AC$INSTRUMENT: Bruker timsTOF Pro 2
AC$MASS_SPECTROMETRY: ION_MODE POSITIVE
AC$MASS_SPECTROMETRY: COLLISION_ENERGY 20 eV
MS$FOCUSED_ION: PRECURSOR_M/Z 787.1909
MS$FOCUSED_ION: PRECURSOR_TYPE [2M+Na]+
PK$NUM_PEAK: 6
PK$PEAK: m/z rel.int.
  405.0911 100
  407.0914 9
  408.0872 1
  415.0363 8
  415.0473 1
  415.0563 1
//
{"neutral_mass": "382.1021", "formula": "C17H22N2O4S2"}
